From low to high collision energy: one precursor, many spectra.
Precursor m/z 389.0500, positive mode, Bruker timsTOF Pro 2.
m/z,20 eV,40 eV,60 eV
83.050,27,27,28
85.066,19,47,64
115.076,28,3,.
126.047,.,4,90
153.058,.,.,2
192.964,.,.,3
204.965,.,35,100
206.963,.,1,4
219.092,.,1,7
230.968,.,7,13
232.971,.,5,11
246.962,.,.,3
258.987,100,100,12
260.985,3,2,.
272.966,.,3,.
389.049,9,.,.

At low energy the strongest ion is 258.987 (C12H8BrN2+), but at high energy 204.965 (C10H6Br+) outgrows it.
Which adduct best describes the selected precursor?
[M+H]+
Fragment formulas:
258.987 C12H8BrN2+, 204.965 C10H6Br+, 126.047 C10H6+, 115.076 C6H11O2+, 85.066 C5H9O+, 83.050 C5H7O+
Assigned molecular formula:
C18H17BrN2O3
Structure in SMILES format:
COC(c1nc(-c2cc(Br)c3ccccc3c2)no1)C1CCOC1
Identified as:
3-(4-bromonaphthalen-2-yl)-5-[methoxy(oxolan-3-yl)methyl]-1,2,4-oxadiazole
